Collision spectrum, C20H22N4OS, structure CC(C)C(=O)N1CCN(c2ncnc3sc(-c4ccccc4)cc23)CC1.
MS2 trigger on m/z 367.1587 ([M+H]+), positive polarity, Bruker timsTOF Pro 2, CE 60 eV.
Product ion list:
strong (>30%): 140.1082 200.0455 211.0337 227.0647 228.0624 254.0757
medium (5-30%): 186.0381 240.0601
